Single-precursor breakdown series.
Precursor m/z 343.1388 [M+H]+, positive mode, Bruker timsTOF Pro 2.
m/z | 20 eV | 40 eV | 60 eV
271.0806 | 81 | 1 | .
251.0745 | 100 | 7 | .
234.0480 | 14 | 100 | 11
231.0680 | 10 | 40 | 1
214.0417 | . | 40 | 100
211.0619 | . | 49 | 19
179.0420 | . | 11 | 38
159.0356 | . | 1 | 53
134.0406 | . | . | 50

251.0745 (C8H10F3N4O2+) rules the low-energy spectrum, and 214.0417 (C11H5FN3O+) rules the high-energy one.
Exercise: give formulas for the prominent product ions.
271.0806 C11H10F3N4O+, 251.0745 C8H10F3N4O2+, 234.0480 C8H7F3N3O2+, 231.0680 C11H8FN4O+, 214.0417 C11H5FN3O+
Molecular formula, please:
C15H17F3N4O2
Report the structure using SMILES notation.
CC(C)(CO)NC(=O)Nc1cnn(-c2ccccc2)c1C(F)(F)F
